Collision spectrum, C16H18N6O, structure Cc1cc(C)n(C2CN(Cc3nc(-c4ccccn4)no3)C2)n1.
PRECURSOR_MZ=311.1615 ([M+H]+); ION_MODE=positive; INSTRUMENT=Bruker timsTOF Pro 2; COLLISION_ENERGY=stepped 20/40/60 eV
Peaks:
• 68.0498 : 746 = C4H6N+
• 78.0341 : 198 = C5H4N+
• 97.0763 : 205 = C5H9N2+
• 105.0447 : 44 = C6H5N2+
• 109.0760 : 59 = C6H9N2+
• 111.0555 : 162
• 120.0558 : 53 = C6H6N3+
• 132.0554 : 39 = C7H6N3+
• 133.0766 : 27 = C8H9N2+
• 135.0919 : 274 = C8H11N2+
• 164.1187 : 999 = C9H14N3+
• 178.0982 : 23
• 187.0976 : 38 = C10H11N4+
• 207.1242 : 59
• 215.0931 : 38 = C11H11N4O+
• 311.1619 : 367 = C16H19N6O+
CCS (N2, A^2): 168.4
